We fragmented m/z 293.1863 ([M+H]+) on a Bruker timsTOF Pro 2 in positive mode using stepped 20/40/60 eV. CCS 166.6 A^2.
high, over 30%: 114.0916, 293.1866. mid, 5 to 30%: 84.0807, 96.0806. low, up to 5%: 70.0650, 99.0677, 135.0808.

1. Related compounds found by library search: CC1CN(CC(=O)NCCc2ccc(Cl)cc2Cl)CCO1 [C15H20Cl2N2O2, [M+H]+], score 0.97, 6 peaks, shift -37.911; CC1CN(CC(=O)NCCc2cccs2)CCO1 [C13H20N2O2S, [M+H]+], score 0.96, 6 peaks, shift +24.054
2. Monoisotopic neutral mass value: 292.1787
3. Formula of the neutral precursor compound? C16H24N2O3
4. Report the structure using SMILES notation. COc1ccc(CCNC(=O)CN2CCOC(C)C2)cc1
5. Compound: N-[2-(4-methoxyphenyl)ethyl]-2-(2-methylmorpholin-4-yl)acetamide
